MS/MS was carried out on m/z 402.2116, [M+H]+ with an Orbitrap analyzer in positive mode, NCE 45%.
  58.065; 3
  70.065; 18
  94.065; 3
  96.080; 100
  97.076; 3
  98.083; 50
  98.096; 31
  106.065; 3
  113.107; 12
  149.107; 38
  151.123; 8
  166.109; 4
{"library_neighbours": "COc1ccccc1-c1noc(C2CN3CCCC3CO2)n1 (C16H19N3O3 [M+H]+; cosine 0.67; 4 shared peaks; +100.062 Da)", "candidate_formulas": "C20H30ClF2N3O (-0.6 ppm), C18H26F3N5O2 (+1.2 ppm), C16H31F3N3O3P (-3.0 ppm), C17H30F3NO6 (+4.5 ppm); 36 CHNOPSFCl formulas within 5 ppm", "formula": "C18H26F3N5O2", "fragments": "149.107 C9H13N2+; 98.083 C5H10N2+; 96.080 C6H10N+", "smiles": "CN1CCN(CC#CCOC2CCN(Cc3nnc(C(F)(F)F)o3)CC2)CC1"}
